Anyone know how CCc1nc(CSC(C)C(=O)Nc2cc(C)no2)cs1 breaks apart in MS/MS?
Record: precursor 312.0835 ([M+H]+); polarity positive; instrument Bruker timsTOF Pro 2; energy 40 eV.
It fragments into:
126.0378: 100; 70.9960: 16; 186.0413: 6; 99.0557: 2
